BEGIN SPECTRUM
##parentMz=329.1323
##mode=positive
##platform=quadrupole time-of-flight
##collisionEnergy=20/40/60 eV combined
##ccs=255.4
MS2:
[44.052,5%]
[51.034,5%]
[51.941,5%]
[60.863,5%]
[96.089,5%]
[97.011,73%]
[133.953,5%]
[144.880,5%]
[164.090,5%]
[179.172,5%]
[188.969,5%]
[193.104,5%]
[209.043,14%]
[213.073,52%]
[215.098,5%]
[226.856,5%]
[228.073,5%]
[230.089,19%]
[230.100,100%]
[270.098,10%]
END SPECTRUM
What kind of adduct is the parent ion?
[M+H]+
Which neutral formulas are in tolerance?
C16H14F2N6 (+0.7 ppm), C18H20N2O2S (+1.4 ppm), C17H22ClFO3 (+2.7 ppm), C13H21ClN6S (+4.1 ppm), C15H24N2O2S2 (-8.8 ppm); 59 CHNOPSFCl formulas within 10 ppm
Candidate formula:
C18H20N2O2S
Note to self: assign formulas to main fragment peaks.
230.100 C14H16NS+, 213.073 C14H13S+, 97.011 C5H5S+
Present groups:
amide, benzene ring, thiophene
Resolved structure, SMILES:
CC(=O)NCC(=O)N(Cc1cccs1)C1Cc2ccccc2C1
Proposed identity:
N-(2,3-dihydro-1H-inden-2-yl)-2-acetamido-N-[(thiophen-2-yl)methyl]acetamide
